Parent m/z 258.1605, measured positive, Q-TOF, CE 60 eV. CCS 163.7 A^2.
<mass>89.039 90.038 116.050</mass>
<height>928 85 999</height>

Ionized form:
[M+H]+
What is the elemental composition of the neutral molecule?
C15H19N3O
Which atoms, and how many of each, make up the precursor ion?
C15H20N3O+
Which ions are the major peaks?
116.050 C8H6N+, 89.039 C7H5+
Proposed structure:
C=CCC(CC)NC(=O)NCc1cccc(C#N)c1
